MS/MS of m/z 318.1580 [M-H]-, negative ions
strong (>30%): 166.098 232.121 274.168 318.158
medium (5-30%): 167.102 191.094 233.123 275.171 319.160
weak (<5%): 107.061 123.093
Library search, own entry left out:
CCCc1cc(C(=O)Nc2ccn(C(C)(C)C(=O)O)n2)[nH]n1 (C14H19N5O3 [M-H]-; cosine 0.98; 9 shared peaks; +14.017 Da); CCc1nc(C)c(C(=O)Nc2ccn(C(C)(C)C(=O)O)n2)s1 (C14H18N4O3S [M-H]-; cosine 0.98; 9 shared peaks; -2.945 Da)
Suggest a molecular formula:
C15H21N5O3
Major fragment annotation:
274.168 C14H20N5O-, 232.121 C11H14N5O-, 166.098 C8H12N3O-
Substructures:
carboxylic acid, amide, pyrazole
Suggested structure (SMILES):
CC(C)(C)c1cc(C(=O)Nc2ccn(C(C)(C)C(=O)O)n2)[nH]n1
Instrument:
Bruker timsTOF Pro 2
CE:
20 eV
Collision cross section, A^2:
182.6
